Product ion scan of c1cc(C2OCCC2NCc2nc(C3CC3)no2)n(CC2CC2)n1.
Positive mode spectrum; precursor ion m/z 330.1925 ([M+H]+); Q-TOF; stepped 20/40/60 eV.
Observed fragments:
# m/z intensité attribution
81.0448 48 C4H5N2+
119.0609 26 C7H7N2+
135.0901 25 C8H11N2+
148.0875 67 C8H10N3+
220.1453 50 C12H18N3O+
258.1352 44 C13H16N5O+
312.1819 34 C17H22N5O+
330.1927 100 C17H24N5O2+
CCS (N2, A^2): 175.5
